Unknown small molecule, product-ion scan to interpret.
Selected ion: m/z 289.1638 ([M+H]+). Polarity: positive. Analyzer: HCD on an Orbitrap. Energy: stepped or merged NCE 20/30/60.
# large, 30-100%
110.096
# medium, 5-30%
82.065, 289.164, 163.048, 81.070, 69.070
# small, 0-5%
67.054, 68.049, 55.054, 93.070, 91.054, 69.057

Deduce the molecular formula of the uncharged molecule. C13H19F3N4. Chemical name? N-{[1-methyl-3-(trifluoromethyl)-1H-pyrazol-5-yl]methyl}-5-azaspiro[3.4]octan-8-amine. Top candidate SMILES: Cn1nc(C(F)(F)F)cc1CNC1CCNC12CCC2.
